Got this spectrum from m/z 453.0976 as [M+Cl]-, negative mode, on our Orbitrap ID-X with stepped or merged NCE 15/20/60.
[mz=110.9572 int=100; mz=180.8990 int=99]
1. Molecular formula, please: C17H21F3N4O3S
2. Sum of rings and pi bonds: 8
3. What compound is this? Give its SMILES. Cn1c(C2CCN(S(C)(=O)=O)CC2)nn(Cc2cccc(C(F)(F)F)c2)c1=O
